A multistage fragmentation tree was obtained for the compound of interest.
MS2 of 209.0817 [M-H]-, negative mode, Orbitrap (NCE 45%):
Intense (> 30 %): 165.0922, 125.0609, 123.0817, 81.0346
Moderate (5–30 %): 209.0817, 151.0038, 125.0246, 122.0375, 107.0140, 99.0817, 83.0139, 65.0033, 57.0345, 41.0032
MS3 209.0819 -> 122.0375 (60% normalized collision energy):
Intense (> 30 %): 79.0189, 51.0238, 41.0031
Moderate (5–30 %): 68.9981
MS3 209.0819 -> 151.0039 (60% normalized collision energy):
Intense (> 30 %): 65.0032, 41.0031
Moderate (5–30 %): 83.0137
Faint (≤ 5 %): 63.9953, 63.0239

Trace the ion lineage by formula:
C11H13O4- -(C4H7O2)-> C7H6O2-
C11H13O4- -(C4H10)-> C7H3O4-
What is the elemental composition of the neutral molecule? C11H14O4. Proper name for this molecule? phlorisovalerophenone. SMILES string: CC(C)CC(=O)c1c(O)cc(O)cc1O.
